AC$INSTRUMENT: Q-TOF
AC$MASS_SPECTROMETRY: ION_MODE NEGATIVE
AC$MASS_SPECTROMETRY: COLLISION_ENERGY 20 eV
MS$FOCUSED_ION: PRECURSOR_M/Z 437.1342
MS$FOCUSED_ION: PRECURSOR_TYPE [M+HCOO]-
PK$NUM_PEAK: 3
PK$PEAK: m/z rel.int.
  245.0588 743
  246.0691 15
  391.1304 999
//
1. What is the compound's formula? C17H23F3N2O3S
2. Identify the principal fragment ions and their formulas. 391.1304 C17H22F3N2O3S-
3. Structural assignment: O=S(=O)(CCc1ccc2c(c1)CCO2)NC1CCN(CC(F)(F)F)CC1
